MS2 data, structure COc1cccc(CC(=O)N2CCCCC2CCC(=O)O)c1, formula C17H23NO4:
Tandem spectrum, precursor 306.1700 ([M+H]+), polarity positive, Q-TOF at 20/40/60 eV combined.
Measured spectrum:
strong (>30%): 140.108 [C8H14NO+]
medium (5-30%): 306.171 [C17H24NO4+] 158.118 [C8H16NO2+] 121.066 [C8H9O+] 91.055 [C7H7+]
weak (<5%): 122.097 [C8H12N+]
CCS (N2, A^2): 171.7
